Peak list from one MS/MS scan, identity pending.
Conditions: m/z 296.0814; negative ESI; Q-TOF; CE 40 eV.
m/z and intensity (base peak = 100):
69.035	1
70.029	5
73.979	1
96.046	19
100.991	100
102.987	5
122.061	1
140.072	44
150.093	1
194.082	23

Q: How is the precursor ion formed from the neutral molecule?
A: [M-H]-
Q: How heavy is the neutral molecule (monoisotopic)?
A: 297.0880
Q: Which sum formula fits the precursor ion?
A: C13H15ClN3O3-
Q: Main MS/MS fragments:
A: 194.082 C10H12NO3-, 140.072 C7H10NO2-, 100.991 C3H2ClN2-, 96.046 C5H6NO-, 70.029 C3H4NO-
Q: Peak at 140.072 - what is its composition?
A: C7H10NO2-
Q: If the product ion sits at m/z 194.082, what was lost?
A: C3H3ClN2
Q: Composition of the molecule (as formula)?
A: C13H16ClN3O3
Q: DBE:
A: 7
Q: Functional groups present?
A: carboxylic acid, amide, pyrrolidine, pyrazole, aryl chloride
Q: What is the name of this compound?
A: 7-[3-(4-chloro-1H-pyrazol-1-yl)propanoyl]-7-azabicyclo[2.2.1]heptane-2-carboxylic acid
Q: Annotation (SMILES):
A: O=C(CCn1cc(Cl)cn1)N1C2CCC1C(C(=O)O)C2
